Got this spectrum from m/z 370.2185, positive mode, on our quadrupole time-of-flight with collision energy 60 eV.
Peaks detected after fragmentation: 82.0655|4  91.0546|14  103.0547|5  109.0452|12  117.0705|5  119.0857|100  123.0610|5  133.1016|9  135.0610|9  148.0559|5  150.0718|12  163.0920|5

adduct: [M+H]+
formula: C23H28FNO2
fragments: 163.0920 C11H12F+; 150.0718 C9H9FN+; 135.0610 C9H8F+; 133.1016 C10H13+; 123.0610 C8H8F+; 119.0857 C9H11+; 109.0452 C7H6F+; 91.0546 C7H7+
diagnostic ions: 109.0452 = fluorobenzyl, 91.0546 = benzyl/tropylium
groups: amide; alcohol; benzene ring; piperidine; aryl fluoride
smiles: Cc1ccc(CCC(=O)N2CCC(O)(Cc3cccc(F)c3)CC2)c(C)c1
